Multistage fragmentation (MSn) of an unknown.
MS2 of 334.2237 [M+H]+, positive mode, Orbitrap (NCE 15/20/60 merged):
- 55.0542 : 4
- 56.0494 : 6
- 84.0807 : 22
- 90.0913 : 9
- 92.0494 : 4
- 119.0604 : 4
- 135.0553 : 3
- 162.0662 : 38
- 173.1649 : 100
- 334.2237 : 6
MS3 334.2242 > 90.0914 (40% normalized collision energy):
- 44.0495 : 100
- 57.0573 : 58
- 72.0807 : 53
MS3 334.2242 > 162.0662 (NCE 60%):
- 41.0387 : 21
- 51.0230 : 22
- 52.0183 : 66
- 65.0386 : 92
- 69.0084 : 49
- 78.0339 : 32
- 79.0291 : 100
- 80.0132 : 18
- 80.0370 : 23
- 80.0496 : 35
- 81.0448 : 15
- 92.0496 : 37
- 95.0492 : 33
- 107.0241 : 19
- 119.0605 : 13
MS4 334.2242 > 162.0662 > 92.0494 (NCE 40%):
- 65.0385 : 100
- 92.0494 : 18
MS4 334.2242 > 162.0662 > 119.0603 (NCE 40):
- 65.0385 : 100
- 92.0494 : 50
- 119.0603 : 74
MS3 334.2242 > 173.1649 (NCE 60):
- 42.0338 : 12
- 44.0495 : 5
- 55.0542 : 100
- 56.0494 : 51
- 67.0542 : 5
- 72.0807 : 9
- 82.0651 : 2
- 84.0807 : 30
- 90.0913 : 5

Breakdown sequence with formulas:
C17H28N5O2+ -(C13H16N4O)-> C4H12NO+
C17H28N5O2+ -(C9H20N2O)-> C8H8N3O+ -(C2H2N2O)-> C6H6N+
C17H28N5O2+ -(C9H20N2O)-> C8H8N3O+ -(CHNO)-> C7H7N2+
C17H28N5O2+ -(C8H7N3O)-> C9H21N2O+
Candidate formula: C17H27N5O2
Q: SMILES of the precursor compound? CN(CCCO)C1CCN(C(=O)Nc2ccc(C3CC3)nn2)CC1
Identify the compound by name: N-(6-cyclopropylpyridazin-3-yl)-4-[(3-hydroxypropyl)(methyl)amino]piperidine-1-carboxamide
